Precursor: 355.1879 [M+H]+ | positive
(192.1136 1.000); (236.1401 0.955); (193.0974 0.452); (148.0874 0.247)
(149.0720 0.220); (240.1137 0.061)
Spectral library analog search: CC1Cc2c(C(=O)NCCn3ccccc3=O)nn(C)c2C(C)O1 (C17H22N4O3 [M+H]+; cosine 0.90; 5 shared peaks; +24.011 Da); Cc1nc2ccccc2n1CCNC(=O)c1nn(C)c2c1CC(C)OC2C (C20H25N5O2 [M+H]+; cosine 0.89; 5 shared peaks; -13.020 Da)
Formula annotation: C18H22N6O2
Q: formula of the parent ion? C18H23N6O2+
Identify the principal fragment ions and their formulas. 236.1401 C12H18N3O2+, 193.0974 C10H13N2O2+, 192.1136 C10H14N3O+, 149.0720 C8H9N2O+, 148.0874 C8H10N3+
Suggested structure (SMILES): CC1Cc2c(C(=O)NCCn3nnc4ccccc43)nn(C)c2C(C)O1
Instrument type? Bruker timsTOF Pro 2
Which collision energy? 40 eV
Collision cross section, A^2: 184.0
